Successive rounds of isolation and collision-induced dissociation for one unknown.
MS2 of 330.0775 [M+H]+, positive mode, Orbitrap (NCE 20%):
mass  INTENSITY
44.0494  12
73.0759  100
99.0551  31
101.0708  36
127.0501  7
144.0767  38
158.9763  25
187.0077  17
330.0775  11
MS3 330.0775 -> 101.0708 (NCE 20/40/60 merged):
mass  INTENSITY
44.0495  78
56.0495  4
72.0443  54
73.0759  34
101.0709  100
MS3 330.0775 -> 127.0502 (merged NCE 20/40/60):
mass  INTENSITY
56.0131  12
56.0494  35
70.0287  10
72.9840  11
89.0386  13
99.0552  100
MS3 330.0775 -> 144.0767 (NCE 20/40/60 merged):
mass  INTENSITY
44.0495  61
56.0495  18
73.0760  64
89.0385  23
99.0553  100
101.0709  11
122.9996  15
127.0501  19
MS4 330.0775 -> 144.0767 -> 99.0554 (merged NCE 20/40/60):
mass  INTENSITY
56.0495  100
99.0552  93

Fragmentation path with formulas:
C14H18Cl2N3O2+ -(C10H9Cl2NO)-> C4H9N2O+
C14H18Cl2N3O2+ -(C9H11Cl2N)-> C5H7N2O2+
C14H18Cl2N3O2+ -(C9H8Cl2)-> C5H10N3O2+ -(CH3NO)-> C4H7N2O+
Question: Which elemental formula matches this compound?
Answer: C14H17Cl2N3O2
Question: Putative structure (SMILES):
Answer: Clc1ccc(CC(C)NC(=O)N2CCNC(=O)C2)c(Cl)c1
